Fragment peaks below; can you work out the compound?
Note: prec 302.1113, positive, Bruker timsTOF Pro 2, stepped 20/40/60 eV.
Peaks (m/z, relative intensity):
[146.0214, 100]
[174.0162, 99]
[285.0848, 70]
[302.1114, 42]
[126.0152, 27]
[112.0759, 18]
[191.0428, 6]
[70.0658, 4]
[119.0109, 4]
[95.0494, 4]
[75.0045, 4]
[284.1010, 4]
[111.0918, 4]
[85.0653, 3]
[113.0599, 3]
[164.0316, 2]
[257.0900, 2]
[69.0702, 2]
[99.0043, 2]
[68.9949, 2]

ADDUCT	[M+H]+
NEUTRAL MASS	301.1038
PRECURSOR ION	C13H15F3N3O2+
FORMULA	C13H14F3N3O2
SMILES	CC1NC(=O)CCC1NC(=O)c1cncc(C(F)(F)F)c1
